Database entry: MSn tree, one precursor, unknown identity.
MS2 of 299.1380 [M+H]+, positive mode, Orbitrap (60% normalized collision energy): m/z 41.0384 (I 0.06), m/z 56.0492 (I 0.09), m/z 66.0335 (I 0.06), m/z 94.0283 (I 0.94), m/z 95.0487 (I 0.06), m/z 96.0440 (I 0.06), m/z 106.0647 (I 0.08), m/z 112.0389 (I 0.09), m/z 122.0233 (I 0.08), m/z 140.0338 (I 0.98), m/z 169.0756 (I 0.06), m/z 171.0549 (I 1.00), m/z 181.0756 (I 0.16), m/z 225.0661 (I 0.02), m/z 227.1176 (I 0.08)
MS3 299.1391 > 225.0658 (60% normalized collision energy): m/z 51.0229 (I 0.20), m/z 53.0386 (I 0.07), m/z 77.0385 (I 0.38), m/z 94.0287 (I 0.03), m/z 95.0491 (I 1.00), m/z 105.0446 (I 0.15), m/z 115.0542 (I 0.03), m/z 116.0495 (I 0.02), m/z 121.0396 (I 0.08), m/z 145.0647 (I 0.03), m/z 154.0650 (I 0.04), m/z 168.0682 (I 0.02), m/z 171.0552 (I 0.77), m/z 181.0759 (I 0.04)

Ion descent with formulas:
C17H19N2O3+ -(C4H10O)-> C13H9N2O2+
1. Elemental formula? C17H18N2O3
2. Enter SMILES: CCCCN(C(=O)c1cccc(C(=O)O)n1)c1ccccc1
3. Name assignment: 6-[butyl(phenyl)carbamoyl]pyridine-2-carboxylic acid
